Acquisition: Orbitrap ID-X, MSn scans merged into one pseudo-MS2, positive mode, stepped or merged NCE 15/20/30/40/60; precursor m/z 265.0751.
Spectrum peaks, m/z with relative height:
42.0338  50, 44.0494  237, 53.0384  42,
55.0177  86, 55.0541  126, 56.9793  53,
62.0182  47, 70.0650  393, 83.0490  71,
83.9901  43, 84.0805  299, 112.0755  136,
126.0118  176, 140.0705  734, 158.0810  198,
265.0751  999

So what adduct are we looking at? [M+H]+
What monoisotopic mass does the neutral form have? 264.0681
Calculated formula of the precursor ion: C11H13N4O2S+
Which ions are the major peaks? 84.0805 C5H10N+, 70.0650 C4H8N+, 44.0494 C2H6N+
Fragment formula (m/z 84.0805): C5H10N+
How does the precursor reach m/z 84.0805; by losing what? C6H3N3O2S
What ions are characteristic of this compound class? 84.0805 = tetrahydropyridinium (piperidine type)
MolecularFormula: C11H12N4O2S
Calc. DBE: 8
Groups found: lactam
Putative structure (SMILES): n1oc(C2CCCN(C)C2=O)nc1-c1ccsn1
